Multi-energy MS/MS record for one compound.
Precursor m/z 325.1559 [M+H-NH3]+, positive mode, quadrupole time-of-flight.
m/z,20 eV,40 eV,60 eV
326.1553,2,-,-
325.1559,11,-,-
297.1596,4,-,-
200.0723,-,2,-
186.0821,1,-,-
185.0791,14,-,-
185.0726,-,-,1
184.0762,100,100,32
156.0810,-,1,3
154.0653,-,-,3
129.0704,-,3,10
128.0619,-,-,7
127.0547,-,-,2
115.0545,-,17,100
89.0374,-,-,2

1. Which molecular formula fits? C19H23N3O3
2. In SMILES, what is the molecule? Cn1c(C(=O)NCC2(C(N)=O)CCOCC2)ccc1-c1ccccc1
